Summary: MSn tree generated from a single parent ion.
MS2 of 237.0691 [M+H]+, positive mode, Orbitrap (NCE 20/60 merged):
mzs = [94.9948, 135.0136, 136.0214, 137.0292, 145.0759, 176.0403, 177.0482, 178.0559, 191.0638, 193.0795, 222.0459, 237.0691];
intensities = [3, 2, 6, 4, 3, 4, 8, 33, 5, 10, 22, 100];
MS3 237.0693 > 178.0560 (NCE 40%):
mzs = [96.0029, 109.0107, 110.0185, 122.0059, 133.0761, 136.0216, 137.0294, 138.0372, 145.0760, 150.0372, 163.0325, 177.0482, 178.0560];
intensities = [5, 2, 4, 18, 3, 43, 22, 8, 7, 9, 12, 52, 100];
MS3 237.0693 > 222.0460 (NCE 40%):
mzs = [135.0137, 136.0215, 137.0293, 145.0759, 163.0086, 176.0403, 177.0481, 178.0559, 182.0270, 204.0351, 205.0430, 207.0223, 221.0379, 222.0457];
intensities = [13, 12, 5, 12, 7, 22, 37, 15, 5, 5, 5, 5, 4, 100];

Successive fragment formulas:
C11H13N2O2S+ -(C2H3O2)-> C9H10N2S+
C11H13N2O2S+ -(CH3)-> C10H10N2O2S+
What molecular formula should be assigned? C11H12N2O2S
Tentative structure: CCc1nc(C)c2c(C)c(C(=O)O)sc2n1
